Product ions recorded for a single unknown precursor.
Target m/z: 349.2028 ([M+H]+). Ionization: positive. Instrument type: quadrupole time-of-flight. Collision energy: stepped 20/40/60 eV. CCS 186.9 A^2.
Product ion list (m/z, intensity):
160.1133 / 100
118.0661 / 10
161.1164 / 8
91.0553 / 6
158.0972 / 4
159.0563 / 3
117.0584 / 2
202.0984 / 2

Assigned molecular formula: C21H24N4O. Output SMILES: Cc1ccn2cc(C(=O)N(C)Cc3ccccc3N3CCCC3)nc2c1.
